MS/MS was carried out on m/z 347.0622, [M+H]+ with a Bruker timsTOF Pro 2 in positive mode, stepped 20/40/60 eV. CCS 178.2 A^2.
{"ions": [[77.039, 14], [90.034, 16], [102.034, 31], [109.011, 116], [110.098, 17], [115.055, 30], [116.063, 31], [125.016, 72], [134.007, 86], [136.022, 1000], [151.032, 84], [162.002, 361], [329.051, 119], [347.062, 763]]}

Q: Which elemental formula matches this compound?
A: C17H15ClN2O2S
Q: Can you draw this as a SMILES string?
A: O=C(NCC(CO)c1ccc(Cl)cc1)c1snc2ccccc12
